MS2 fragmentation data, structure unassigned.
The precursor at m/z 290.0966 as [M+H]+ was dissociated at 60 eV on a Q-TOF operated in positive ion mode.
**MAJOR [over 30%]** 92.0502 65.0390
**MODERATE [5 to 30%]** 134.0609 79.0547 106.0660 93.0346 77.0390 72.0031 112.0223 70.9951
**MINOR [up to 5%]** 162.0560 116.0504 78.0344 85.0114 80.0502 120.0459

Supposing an [M+H]+ ion, M works out to 290.0966 - 1.0073 = 289.0893 Da.
10 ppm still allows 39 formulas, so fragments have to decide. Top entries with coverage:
C11H16FN3O3S -1.1 ppm, 100%
C14H15N3O2S +2.9 ppm, 100%
C12H20NO3PS -2.9 ppm, 100%
C9H16ClN7S +5.8 ppm, 100%
C9H13F2N7S -9.7 ppm, 100%
Peak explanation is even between C14H15N3O2S and C9H16ClN7S. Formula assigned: C14H15N3O2S (+2.9 ppm, RDBE 9).
Main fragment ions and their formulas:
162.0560 C9H8NO2+, loss of C5H8N2S
134.0609 C8H8NO+, loss of C6H8N2OS
112.0223 C5H6NS+, loss of C9H10N2O2
106.0660 C7H8N+, loss of C7H8N2O2S
92.0502 C6H6N+, loss of C8H10N2O2S
79.0547 C6H7+, loss of C8H9N3O2S
77.0390 C6H5+, loss of C8H11N3O2S; phenyl
Product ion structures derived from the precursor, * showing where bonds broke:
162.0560 *C(=O)c1cccc(NC(C)=O)c1
134.0609 *c1cccc(NC(C)=O)c1
112.0223 *Cc1nc(C)cs1
92.0502 *Nc1cccc(*)c1
Output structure CC(=O)Nc1cccc(C(=O)NCc2nc(C)cs2)c1, formula C14H15N3O2S.
